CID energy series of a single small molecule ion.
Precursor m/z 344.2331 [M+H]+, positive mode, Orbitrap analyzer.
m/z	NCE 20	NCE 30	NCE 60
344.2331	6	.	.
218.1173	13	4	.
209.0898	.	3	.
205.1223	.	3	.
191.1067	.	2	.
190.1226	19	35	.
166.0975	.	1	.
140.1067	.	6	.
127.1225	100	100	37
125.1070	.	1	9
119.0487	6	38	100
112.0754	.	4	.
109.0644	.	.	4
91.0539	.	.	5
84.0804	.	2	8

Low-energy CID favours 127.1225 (C7H15N2+), whereas high-energy CID favours 119.0487 (C8H7O+).
Question: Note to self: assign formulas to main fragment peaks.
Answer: 218.1173 C13H16NO2+, 190.1226 C12H16NO+, 127.1225 C7H15N2+, 119.0487 C8H7O+
Question: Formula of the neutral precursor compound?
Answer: C20H29N3O2
Question: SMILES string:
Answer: Cc1ccc(C(=O)NC(C(=O)N2CCN3CCCC3C2)C(C)C)cc1
